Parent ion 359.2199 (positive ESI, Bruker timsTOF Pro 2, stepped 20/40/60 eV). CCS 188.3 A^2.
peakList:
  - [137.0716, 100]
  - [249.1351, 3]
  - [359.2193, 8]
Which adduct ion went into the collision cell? [M+H]+. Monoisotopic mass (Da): 358.2117. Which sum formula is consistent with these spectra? C18H26N6O2. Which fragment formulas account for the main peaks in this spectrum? 249.1351 C12H17N4O2+; 137.0716 C7H9N2O+. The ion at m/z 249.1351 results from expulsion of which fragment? C6H10N2. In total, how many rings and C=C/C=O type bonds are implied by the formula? 9. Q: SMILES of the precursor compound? C1C(C2CC2)C(c2nc(COC)n[nH]2)CN1C(=O)c1c(C)nn(C)c1C.
